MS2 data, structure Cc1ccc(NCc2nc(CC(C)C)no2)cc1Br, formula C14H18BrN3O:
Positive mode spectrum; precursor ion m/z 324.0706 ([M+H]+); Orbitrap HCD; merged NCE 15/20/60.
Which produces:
mz,intensity,formula
197.991,100,C8H9BrN+
119.073,27,C8H9N+
118.065,17,C8H8N+
91.054,10,C7H7+
127.086,5,C6H11N2O+
168.965,4,C7H6Br+
90.046,4,C7H6+
99.091,2,C5H11N2+
182.109,2,
171.056,2,C10H7N2O+
